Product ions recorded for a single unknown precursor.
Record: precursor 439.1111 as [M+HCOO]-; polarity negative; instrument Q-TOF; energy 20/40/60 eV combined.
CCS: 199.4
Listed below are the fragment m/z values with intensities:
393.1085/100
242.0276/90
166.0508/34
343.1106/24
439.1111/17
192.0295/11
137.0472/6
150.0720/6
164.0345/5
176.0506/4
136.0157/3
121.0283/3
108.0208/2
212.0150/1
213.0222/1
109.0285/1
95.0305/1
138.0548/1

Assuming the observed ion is [M+HCOO]-, M is 439.1111 - 44.9982 = 394.1129 Da.
Accurate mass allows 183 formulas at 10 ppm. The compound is C19H17F3N2O4 (-2.9 ppm, 11 rings plus double bonds).
Main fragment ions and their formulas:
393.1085 C19H16F3N2O4-, loss of formic acid from the adduct (CH2O2)
192.0295 C9H6NO4-, loss of C11H12F3NO2
166.0508 C8H8NO3-, loss of C12H10F3NO3
164.0345 C8H6NO3-, loss of C12H12F3NO3
150.0720 C9H9FN-, loss of C11H9F2NO6
Rough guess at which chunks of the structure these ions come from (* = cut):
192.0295 *Oc1cc2c(cc1CNC(*)=O)OCO2
166.0508 *NCc1cc2c(cc1O*)OCO2
164.0345 *NCc1cc2c(cc1O*)OCO2
150.0720 *NC1CC1c1cccc(F)c1
The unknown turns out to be 1-{[6-(difluoromethoxy)-1,3-dioxaindan-5-yl]methyl}-3-[(1R,2S)-2-(3-fluorophenyl)cyclopropyl]urea; its formula is C19H17F3N2O4 and its SMILES is O=C(NCc1cc2c(cc1OC(F)F)OCO2)NC1CC1c1cccc(F)c1.
